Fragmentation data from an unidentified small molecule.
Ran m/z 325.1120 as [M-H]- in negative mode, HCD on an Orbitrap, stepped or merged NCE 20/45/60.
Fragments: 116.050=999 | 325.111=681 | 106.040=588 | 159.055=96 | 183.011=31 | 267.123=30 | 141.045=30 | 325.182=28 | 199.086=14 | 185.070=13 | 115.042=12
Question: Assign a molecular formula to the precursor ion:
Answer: C17H17N4OS-
Question: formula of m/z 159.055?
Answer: C9H7N2O-
Question: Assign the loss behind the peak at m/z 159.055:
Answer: C8H10N2S
Question: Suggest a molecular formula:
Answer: C17H18N4OS
Question: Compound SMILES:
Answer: O=C(NC1CCN(c2nccs2)CC1)c1ccc2cc[nH]c2c1
